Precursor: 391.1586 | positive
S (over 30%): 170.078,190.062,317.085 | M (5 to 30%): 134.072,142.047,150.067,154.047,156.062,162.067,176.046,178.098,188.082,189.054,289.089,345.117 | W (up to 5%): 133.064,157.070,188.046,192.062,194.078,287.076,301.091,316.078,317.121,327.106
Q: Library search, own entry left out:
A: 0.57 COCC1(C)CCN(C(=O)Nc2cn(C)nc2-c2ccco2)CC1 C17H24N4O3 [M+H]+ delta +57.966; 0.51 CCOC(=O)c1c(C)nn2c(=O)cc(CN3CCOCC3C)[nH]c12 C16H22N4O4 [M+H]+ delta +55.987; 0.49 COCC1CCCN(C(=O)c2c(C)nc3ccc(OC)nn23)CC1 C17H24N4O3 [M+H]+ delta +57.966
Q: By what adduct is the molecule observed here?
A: [M+H]+
Q: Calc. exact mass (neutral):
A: 390.1503
Q: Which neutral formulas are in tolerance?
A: C19H20F2N4O3 (+2.5 ppm), C11H19FN10O5 (-2.7 ppm), C24H23ClN2O (+3.7 ppm), C13H21F2N8O2P (+5.1 ppm); 126 CHNOPSFCl formulas within 10 ppm
Q: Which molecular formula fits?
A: C19H20F2N4O3
Q: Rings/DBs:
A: 11
Q: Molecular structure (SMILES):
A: CCOC(=O)c1c(C)nn2c(=O)cc(CN(CC)c3ccc(F)c(F)c3)[nH]c12
Q: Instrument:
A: Bruker timsTOF Pro 2
Q: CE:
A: 40 eV
Q: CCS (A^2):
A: 191.1
